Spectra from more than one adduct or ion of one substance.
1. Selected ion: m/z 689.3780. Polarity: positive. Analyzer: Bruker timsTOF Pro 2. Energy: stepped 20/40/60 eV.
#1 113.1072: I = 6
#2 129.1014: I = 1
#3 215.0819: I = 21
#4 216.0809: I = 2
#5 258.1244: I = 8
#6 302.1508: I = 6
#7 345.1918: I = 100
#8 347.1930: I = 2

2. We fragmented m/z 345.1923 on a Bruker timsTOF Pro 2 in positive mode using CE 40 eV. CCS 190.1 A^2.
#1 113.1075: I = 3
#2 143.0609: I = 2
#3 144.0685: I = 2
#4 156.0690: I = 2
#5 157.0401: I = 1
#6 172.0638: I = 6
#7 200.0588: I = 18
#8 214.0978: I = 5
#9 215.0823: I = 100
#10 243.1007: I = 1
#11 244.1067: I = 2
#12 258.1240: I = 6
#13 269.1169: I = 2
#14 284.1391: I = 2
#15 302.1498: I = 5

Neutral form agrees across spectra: 344.1854 from 689.3780 as [2M+H]+, 344.1850 from 345.1923 as [M+H]+.
Determine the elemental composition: C18H24N4O3. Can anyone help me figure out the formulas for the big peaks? from the [M+H]+ precursor, 302.1498 C16H20N3O3+, 258.1240 C14H16N3O2+, 215.0823 C12H11N2O2+, 200.0588 C11H8N2O2+, 172.0638 C10H8N2O+. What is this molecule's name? 2-{4-[1-(2-methoxy-5-methylphenyl)-1H-pyrazole-3-carbonyl]piperazin-1-yl}ethan-1-ol. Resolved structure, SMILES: COc1ccc(C)cc1-n1ccc(C(=O)N2CCN(CCO)CC2)n1.
